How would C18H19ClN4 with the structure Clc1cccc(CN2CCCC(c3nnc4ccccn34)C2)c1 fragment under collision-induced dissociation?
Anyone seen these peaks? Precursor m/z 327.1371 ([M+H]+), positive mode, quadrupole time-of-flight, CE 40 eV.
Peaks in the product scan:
125.0160 (100, C7H6Cl+), 174.1032 (37, C10H12N3+), 327.1380 (24, C18H20ClN4+), 168.0580 (17, C9H11ClN+), 172.0877 (11, C10H10N3+), 146.0717 (9, C8H8N3+), 186.1032 (8, C11H12N3+), 325.1234 (6), 194.0734 (4, C11H13ClN+), 201.1144 (3), 89.0396 (3, C7H5+), 133.0643 (2, C7H7N3+)
CCS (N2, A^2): 177.9
